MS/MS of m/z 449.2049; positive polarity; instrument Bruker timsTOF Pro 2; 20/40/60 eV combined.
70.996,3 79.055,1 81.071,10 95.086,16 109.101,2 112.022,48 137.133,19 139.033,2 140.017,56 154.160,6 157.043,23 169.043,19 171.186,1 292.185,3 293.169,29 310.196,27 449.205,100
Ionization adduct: [M+H]+. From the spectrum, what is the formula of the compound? C22H32N4O2S2. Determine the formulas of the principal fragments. 293.169 C16H25N2OS+; 140.017 C6H6NOS+; 112.022 C5H6NS+. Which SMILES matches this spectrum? Cc1nc(CC(=O)NCC2(C)CC(NC(=O)Cc3csc(C)n3)CC(C)(C)C2)cs1.
